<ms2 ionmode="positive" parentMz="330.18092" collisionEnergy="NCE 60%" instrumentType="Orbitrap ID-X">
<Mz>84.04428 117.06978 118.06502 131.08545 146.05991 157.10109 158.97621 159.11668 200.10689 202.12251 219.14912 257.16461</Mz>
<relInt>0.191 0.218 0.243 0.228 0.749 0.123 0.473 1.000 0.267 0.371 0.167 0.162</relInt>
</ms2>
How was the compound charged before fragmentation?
[M+H]+
So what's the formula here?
C18H23N3O3
Structural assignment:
NCCCCCc1cccc2c1CN(C1CCC(=O)NC1=O)C2=O
Chemical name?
Lenalidomide-C5-NH2
